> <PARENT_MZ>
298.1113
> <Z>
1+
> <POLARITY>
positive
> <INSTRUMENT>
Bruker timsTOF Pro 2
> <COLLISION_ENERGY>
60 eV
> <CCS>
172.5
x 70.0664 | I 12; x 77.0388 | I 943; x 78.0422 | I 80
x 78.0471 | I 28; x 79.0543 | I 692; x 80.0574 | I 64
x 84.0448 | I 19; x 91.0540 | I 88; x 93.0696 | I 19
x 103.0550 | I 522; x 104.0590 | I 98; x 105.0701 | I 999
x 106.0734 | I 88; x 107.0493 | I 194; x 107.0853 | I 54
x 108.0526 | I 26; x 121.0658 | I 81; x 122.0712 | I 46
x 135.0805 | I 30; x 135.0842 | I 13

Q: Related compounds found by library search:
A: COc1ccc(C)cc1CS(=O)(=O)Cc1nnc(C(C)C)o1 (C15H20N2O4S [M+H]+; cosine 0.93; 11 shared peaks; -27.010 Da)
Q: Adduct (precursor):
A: [M+H]+
Q: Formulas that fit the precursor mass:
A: C14H19NO4S (+1.8 ppm), C16H21Cl2N (-3.6 ppm), C11H17F2NO6 (+5.5 ppm), C13H22Cl2FNO (-7.5 ppm); 31 CHNOPSFCl formulas within 10 ppm
Q: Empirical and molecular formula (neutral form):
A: C14H19NO4S
Q: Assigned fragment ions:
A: 107.0493 C7H7O+; 105.0701 C8H9+; 103.0550 C8H7+; 79.0543 C6H7+; 77.0388 C6H5+
Q: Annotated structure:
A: Cc1ccc(OCC(=O)NC2CCS(=O)(=O)C2)c(C)c1
